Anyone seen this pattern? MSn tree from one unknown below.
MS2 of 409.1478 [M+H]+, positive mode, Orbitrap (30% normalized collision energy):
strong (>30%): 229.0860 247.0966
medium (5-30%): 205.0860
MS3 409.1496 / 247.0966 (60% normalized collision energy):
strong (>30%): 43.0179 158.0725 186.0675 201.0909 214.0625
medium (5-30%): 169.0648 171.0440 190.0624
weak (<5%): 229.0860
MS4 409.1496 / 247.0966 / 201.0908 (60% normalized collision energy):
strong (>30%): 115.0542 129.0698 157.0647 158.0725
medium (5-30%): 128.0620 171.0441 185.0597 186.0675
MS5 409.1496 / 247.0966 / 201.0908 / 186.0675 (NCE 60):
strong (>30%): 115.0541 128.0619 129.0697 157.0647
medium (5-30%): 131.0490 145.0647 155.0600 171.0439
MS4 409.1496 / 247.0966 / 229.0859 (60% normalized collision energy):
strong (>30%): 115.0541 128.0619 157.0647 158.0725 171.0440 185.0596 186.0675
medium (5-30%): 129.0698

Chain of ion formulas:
C20H25O9+, minus C6H10O5 gives C14H15O4+, minus CH2O2 gives C13H13O2+, minus CH3 gives C12H10O2+
C20H25O9+, minus C6H10O5 gives C14H15O4+, minus H2O gives C14H13O3+
- Elemental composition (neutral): C20H24O9
- Natural-product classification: Polyketides; Naphthalenes; Naphthalenes and derivatives
- Title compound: Tinnevellin glucoside
- SMILES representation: COc1cc(OC2OC(CO)C(O)C(O)C2O)cc2cc(C)c(C(C)=O)c(O)c12
